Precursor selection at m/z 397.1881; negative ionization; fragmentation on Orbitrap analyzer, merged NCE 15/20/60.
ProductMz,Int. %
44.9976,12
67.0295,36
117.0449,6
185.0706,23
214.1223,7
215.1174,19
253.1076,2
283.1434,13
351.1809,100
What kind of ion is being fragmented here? [M+HCOO]-
Which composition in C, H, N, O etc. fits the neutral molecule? C20H24N4O2
Propose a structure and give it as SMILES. o1c(-c2ccc(NC(=O)CC(C)(C)C)cc2)nc(Cn2cccn2)c1C
Identify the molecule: 3,3-DIMETHYL-N-(4-{5-METHYL-4-[(1H-PYRAZOL-1-YL)METHYL]-1,3-OXAZOL-2-YL}PHENYL)BUTANAMIDE
